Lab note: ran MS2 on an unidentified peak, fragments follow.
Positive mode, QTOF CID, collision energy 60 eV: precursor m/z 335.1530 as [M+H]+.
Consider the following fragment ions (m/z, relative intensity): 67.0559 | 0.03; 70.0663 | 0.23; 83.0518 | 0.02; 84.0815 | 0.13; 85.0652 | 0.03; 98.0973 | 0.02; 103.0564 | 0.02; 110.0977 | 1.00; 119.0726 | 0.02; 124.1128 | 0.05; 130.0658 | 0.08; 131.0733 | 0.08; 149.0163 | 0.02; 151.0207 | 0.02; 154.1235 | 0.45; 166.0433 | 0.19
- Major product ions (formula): 166.0433 C9H9ClN+; 154.1235 C9H16NO+; 131.0733 C9H9N+; 130.0658 C9H8N+; 124.1128 C8H14N+; 110.0977 C7H12N+; 84.0815 C5H10N+; 70.0663 C4H8N+
- The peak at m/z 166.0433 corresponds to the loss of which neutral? C9H15NO2
- Are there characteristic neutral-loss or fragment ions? 70.0663 = pyrrolinium (proline/pyrrolidine immonium)
- Molecular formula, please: C18H23ClN2O2
- Unsaturation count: 8
- Functional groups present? amide, tertiary amine, benzene ring, pyrrolidine, aryl chloride
- Annotation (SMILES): O=C(C1CCCN1C1CCOCC1)N1CCc2ccc(Cl)cc21
- Which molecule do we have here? 6-chloro-1-[1-(oxan-4-yl)pyrrolidine-2-carbonyl]-2,3-dihydro-1H-indole
